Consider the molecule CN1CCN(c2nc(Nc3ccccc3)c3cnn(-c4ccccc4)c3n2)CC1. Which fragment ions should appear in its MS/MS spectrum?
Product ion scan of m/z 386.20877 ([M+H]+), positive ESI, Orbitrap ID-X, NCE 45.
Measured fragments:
84.08059	4
244.08676	14
286.10873	5
287.12894	3
329.15063	100
355.16618	3
